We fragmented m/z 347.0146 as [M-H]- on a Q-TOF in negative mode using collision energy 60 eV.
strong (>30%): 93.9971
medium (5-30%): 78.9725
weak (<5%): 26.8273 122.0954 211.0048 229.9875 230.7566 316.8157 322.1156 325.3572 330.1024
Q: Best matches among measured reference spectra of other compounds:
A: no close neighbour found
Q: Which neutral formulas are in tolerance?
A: C12H14Cl2N4O2S (+1.2 ppm), C16H11ClFN2O2P (-3.4 ppm), C7H13F4O9P (-4.2 ppm), C13H6ClF5N4 (+5.1 ppm); 137 CHNOPSFCl formulas within 10 ppm
Q: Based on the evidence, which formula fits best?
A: C12H14Cl2N4O2S
Q: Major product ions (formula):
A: 93.9971 CH4NO2S-
Q: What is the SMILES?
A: CC(C)(NS(C)(=O)=O)c1cn(-c2cc(Cl)cc(Cl)c2)nn1
